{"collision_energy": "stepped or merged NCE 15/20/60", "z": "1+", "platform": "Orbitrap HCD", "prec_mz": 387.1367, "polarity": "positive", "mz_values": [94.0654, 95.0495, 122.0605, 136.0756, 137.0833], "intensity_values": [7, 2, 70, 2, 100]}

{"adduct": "[M+H]+", "formula": "C20H22N2O4S", "groups": "amide; methoxy; aniline nitrogen; sulfonamide; benzene ring", "smiles": "C1CC1C(=O)N1CCc2ccc(S(=O)(=O)N(C)c3ccccc3OC)cc21"}
